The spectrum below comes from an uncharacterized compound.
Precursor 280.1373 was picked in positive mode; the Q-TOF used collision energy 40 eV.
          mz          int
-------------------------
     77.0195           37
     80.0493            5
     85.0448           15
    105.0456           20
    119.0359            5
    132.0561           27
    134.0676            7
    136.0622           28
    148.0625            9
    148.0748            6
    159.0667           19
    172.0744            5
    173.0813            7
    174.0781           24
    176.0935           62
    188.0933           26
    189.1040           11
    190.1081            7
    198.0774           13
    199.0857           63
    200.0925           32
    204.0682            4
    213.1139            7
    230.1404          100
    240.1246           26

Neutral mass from [M+H]+: 280.1373 - 1.0073 = 279.1300 Da.
At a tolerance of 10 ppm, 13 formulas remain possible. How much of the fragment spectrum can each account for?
C13H15F2N5 +1.7 ppm, 89%
C12H19F2NO4 +6.5 ppm, 37%
C8H18FN7OS +8.1 ppm, 23%
Result: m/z 148.0625 explained (C6H6N5+, C13H15F2N5); not explained (C12H19F2NO4).
Best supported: C13H15F2N5, mass error +1.7 ppm, RDBE 8.
My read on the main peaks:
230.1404 C12H16N5+, loss of CF2
200.0925 C10H10N5+, loss of C3H6F2
199.0857 C10H9N5+, loss of C3H7F2
188.0933 C9H10N5+, loss of C4H6F2
176.0935 C8H10N5+, loss of C5H6F2
136.0622 C5H6N5+, loss of C8H10F2; protonated adenine
77.0195 C3H3F2+, loss of C10H13N5
Each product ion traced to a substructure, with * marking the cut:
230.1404 *CC(*)(C)CNc1ncnc2c1ncn2C1CC1
188.0933 *CNc1ncnc2c1ncn2C1CC1
176.0935 *Nc1ncnc2c1ncn2C1CC1
136.0622 *Nc1ncnc2c1ncn2*
Best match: CC1(CNc2ncnc3c2ncn3C2CC2)CC1(F)F [C13H15F2N5]
